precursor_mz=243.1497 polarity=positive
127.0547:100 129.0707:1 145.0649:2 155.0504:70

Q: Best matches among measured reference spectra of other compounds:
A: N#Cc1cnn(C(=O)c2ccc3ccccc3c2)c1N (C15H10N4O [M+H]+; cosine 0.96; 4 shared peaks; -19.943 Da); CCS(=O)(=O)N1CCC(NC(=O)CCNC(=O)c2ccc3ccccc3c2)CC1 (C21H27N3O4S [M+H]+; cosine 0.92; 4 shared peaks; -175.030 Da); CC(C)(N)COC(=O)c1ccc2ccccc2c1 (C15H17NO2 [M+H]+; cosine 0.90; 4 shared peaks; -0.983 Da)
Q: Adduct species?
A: [M+H]+
Q: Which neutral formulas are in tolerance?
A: C15H18N2O (+2.1 ppm), C13H23O2P (-4.7 ppm), C10H18F4N2 (+7.5 ppm); 8 CHNOPSFCl formulas within 10 ppm
Q: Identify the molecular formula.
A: C15H18N2O
Q: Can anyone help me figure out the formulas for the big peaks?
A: 155.0504 C11H7O+; 127.0547 C10H7+
Q: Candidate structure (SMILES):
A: O=C(c1ccc2ccccc2c1)N(C)C(C)CN
Q: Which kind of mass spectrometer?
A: Bruker timsTOF Pro 2
Q: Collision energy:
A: 40 eV
